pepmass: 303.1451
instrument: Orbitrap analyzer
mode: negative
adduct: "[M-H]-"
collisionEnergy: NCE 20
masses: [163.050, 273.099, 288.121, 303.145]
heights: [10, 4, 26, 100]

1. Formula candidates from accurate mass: C15H23ClF2N2 (+2.0 ppm), C15H20N4O3 (-3.8 ppm), C13H19F3N4O (+4.2 ppm); 12 CHNOPSFCl formulas within 5 ppm
2. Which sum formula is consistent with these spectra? C15H20N4O3
3. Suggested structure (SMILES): COc1ccc(OC)c(Nc2nc(=O)c(C(C)(C)C)n[nH]2)c1
